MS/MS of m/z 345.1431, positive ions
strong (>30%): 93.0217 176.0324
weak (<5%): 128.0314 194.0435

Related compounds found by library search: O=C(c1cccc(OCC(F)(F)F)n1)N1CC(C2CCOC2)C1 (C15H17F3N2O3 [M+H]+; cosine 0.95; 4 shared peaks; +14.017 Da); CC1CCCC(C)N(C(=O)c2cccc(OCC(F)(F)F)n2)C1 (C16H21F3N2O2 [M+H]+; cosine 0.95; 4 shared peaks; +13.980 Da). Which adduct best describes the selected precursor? [M+H]+. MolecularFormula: C16H19F3N2O3. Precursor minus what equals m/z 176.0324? C9H15NO2. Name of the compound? N-cyclopropyl-N-[(oxolan-3-yl)methyl]-6-(2,2,2-trifluoroethoxy)pyridine-2-carboxamide. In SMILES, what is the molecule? O=C(c1cccc(OCC(F)(F)F)n1)N(CC1CCOC1)C1CC1. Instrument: Bruker timsTOF Pro 2. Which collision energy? 60 eV. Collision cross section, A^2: 170.4.
